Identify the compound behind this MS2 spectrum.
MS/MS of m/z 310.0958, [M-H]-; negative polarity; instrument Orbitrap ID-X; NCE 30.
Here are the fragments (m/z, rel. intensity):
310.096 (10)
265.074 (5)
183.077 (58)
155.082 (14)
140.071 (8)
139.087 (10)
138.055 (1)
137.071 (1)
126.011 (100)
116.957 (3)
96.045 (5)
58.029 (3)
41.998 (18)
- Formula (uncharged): C14H18ClN3O3
- Structure, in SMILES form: NC(=O)C1(O)CCCN(CC(=O)Nc2ccccc2Cl)C1
